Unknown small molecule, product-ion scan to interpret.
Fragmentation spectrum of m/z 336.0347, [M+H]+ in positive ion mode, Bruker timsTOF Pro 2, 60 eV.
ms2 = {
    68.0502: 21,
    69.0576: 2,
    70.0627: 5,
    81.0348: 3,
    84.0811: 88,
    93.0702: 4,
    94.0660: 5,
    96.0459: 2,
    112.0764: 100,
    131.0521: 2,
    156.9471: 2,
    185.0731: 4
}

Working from [M+H]+: M = 336.0347 - 1.0073 = 335.0274 Da.
Elemental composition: C14H14BrN3O2, +1.4 ppm, RDBE 9.
Working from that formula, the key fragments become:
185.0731 C11H9N2O+, loss of C3H6BrNO
112.0764 C6H10NO+, loss of C8H5BrN2O
94.0660 C6H8N+, loss of C8H7BrN2O2
84.0811 C5H10N+, loss of C9H5BrN2O2
81.0348 C5H5O+, loss of C9H10BrN3O
68.0502 C4H6N+, loss of C10H9BrN2O2
Interpreted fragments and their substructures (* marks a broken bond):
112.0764 *C1(C)CCN(C)C1=O
The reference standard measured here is 3-[3-(3-bromophenyl)-1,2,4-oxadiazol-5-yl]-1,3-dimethylpyrrolidin-2-one, C14H14BrN3O2, C1CN(C)C(=O)C1(C)c1nc(-c2cccc(Br)c2)no1.
